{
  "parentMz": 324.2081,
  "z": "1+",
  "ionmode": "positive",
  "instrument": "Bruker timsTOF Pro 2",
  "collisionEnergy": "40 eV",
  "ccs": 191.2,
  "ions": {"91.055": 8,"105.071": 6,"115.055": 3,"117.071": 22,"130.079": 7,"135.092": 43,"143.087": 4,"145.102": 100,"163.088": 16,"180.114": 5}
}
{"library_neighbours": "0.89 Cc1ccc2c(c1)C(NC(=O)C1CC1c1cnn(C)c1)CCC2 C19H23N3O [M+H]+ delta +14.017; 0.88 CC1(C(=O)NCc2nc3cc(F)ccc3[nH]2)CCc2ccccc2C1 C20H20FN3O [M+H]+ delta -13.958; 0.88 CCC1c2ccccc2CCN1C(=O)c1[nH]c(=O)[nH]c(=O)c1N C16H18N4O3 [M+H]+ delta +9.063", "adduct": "[M+H]+", "candidate_formulas": "C10H26FN9S (-2.4 ppm), C20H25N3O (+3.3 ppm), C15H25F4N3 (+7.3 ppm); 14 CHNOPSFCl formulas within 10 ppm", "formula": "C20H25N3O", "fragments": "180.114 C9H14N3O+, 163.088 C9H11N2O+, 145.102 C11H13+, 135.092 C8H11N2+, 130.079 C10H10+, 117.071 C9H9+, 105.071 C8H9+, 91.055 C7H7+", "diagnostic_ions": "91.055 = benzyl/tropylium", "smiles": "CC1(C)CC(NC(=O)Cc2n[nH]c3c2CCCC3)c2ccccc21"}
